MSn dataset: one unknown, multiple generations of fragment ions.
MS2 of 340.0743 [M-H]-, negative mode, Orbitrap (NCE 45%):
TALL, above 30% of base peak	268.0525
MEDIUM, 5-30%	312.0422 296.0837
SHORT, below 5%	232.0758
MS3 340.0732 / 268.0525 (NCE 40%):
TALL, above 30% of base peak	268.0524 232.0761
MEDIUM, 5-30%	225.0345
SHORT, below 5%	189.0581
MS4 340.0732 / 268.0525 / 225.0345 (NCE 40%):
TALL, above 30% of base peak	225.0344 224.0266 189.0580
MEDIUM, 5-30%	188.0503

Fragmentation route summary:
C19H15ClNO3-, minus C3H4O2 gives C16H11ClNO-, minus C2H3O gives C14H8ClN-
Question: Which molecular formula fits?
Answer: C19H16ClNO3
Question: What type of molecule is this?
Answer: Organoheterocyclic compounds > Indoles and derivatives > Indolecarboxylic acids and derivatives
Question: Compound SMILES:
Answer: O=C(O)c1c[nH]c2cc(Cl)c(-c3ccc(C4(O)CCC4)cc3)cc12
